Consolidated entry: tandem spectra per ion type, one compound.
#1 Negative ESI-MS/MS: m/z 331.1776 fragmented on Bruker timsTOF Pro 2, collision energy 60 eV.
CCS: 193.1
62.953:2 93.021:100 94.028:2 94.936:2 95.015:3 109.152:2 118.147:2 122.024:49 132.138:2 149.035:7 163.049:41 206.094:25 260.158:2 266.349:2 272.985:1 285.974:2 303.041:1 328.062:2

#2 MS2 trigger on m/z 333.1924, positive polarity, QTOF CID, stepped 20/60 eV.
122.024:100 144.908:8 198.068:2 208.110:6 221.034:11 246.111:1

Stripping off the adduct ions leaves 332.1849 from 331.1776 as [M-H]-; 332.1851 from 333.1924 as [M+H]+.
Formula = C17H24N4O3
Fragments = from the [M+H]+ precursor, 208.110 C10H14N3O2+, 122.024 C6H4NO2+
Smiles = O=C(NC1CCCCC1)N1CCN(C(=O)c2ccc(O)nc2)CC1
